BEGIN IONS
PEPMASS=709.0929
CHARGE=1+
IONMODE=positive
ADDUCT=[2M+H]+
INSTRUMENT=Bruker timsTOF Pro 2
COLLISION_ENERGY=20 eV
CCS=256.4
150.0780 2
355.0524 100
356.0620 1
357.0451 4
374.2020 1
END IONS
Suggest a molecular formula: C15H15ClN2O4S.
